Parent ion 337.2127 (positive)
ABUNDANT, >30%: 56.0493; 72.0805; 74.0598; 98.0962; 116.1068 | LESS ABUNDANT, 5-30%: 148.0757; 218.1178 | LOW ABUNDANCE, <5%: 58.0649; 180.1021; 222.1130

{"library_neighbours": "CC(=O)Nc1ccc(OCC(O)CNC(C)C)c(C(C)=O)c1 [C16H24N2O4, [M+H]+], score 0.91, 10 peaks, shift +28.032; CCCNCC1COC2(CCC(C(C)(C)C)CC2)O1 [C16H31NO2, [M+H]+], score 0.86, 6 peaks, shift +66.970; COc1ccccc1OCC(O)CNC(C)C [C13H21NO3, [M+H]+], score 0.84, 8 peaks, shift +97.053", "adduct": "[M+H]+", "candidate_formulas": "C18H28N2O4 (+1.5 ppm), C11H25F5N6 (-2.0 ppm), C16H33O5P (-3.4 ppm), C13H29ClN6O2 (+4.1 ppm); 13 CHNOPSFCl formulas within 5 ppm", "formula": "C18H28N2O4", "fragments": "218.1178 C13H16NO2+, 180.1021 C10H14NO2+, 148.0757 C9H10NO+, 116.1068 C6H14NO+, 98.0962 C6H12N+, 74.0598 C3H8NO+, 72.0805 C4H10N+, 56.0493 C3H6N+", "class": "Carbonyl compounds", "smiles": "CCCC(=O)Nc1ccc(OCC(O)CNC(C)C)c(C(C)=O)c1", "name": "acebutolol", "instrument": "Orbitrap ID-X", "collision_energy": "NCE 45"}
